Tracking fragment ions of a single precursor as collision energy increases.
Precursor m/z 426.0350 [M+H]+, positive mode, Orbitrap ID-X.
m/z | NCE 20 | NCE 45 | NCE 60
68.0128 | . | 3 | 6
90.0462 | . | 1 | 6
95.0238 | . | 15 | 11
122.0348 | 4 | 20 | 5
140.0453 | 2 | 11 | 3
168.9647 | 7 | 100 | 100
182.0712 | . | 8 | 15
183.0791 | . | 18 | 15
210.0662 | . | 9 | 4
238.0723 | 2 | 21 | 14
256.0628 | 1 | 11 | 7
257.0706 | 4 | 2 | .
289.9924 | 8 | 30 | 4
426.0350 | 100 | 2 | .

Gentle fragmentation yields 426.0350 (C19H14BrFN5O+) as the main ion, while stronger fragmentation makes 168.9647 (C7H6Br+) the main ion.
Which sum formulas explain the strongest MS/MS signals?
256.0628 C12H7FN5O+; 238.0723 C12H8N5O+; 183.0791 C11H9N3+; 182.0712 C11H8N3+; 168.9647 C7H6Br+
Molecular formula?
C19H13BrFN5O
Propose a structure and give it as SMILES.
Fc1ccccc1-c1noc(-c2cncnc2NCc2ccccc2Br)n1
